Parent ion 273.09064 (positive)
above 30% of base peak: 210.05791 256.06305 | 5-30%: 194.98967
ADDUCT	[M+NH4]+
CANDIDATE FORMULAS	C11H13NO4S (+1.1 ppm), C10H11FN3O2P (-1.9 ppm), C6H8F3N5O3 (-4.3 ppm), C12H6FN5O (+4.6 ppm); 11 CHNOPSFCl formulas within 5 ppm
FORMULA	C11H13NO4S
FRAGMENTS	256.06305 C11H14NO4S+, 210.05791 C10H12NO2S+
CLASS	Organic acids and derivatives > Carboxylic acids and derivatives
SMILES	O=C(O)C1CCCN1S(=O)(=O)c1ccccc1
INSTRUMENT	Orbitrap ID-X
COLLISION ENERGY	15% (normalized)
